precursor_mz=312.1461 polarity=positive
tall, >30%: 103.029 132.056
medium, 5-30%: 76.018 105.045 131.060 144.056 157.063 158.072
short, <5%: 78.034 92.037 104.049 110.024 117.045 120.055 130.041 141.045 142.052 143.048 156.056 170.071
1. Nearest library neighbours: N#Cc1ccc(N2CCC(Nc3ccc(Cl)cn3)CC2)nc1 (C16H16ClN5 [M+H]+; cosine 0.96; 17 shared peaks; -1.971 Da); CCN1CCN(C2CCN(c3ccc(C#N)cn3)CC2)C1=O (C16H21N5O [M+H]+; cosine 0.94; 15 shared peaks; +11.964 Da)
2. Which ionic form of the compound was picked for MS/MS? [M+H]+
3. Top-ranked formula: C16H17N5O2
4. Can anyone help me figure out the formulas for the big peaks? 170.071 C10H8N3+, 158.072 C9H8N3+, 144.056 C8H6N3+, 132.056 C7H6N3+, 131.060 C8H7N2+, 105.045 C6H5N2+, 103.029 C6H3N2+, 76.018 C5H2N+
5. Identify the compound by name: N-[1-(5-cyanopyridin-2-yl)piperidin-4-yl]-5-methyl-1,2-oxazole-3-carboxamide
6. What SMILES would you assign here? Cc1cc(C(=O)NC2CCN(c3ccc(C#N)cn3)CC2)no1
7. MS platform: Bruker timsTOF Pro 2
8. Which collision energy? 60 eV
9. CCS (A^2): 177.2
